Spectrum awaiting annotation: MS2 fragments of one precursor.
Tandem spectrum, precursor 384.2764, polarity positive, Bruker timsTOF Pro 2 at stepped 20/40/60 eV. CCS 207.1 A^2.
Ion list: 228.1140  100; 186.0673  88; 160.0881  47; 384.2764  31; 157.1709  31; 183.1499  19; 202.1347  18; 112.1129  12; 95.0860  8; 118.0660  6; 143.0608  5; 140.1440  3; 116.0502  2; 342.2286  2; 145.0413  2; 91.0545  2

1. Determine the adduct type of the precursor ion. [M+H]+
2. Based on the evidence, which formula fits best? C22H33N5O
3. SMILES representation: CC(C)n1nc(-c2ccccc2)cc1NC(=O)NC1CCC(CN(C)C)CC1
